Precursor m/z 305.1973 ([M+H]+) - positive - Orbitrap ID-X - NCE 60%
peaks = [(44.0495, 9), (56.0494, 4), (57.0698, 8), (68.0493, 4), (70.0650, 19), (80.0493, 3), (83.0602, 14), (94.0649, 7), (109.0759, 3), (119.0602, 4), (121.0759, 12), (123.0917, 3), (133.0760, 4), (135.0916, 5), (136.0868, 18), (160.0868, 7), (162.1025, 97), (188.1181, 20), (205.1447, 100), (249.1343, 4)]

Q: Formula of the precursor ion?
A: C16H25N4O2+
Q: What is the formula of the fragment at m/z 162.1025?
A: C9H12N3+
Q: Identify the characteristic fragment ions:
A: 57.0698 = butyl cation
Q: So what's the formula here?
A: C16H24N4O2
Q: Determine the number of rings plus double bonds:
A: 7
Q: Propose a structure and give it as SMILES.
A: c1(N2CCN(C(=O)OC(C)(C)C)CC2)ccc(C2CC2)nn1
Q: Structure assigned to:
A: Tert-butyl 4-(6-cyclopropylpyridazin-3-yl)piperazine-1-carboxylate
